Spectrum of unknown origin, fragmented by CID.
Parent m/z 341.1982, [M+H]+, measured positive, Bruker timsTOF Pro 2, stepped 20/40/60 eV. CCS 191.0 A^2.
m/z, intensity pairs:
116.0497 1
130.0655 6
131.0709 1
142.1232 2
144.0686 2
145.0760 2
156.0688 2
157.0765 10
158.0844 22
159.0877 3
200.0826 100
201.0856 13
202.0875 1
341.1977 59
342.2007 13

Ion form [M+H]+; neutral M computed as 341.1982 - 1.0073 = 340.1909.
Even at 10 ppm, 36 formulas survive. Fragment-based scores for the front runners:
C10H26FN8O2P +2.6 ppm, 73%
C19H24N4O2 +2.9 ppm, 82%
C14H25ClN8 +5.4 ppm, 74%
Best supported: C19H24N4O2, mass error +2.9 ppm, RDBE 10.
Identify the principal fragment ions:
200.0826 C11H10N3O+, loss of C8H15NO
158.0844 C10H10N2+, loss of C9H15N2O2
157.0765 C10H9N2+, loss of C9H16N2O2
130.0655 C9H8N+, loss of C10H17N3O2
Taken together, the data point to O=C(NCc1cccc(-n2ccnc2)c1)N1CCOC2(CCCC2)C1 (C19H24N4O2).
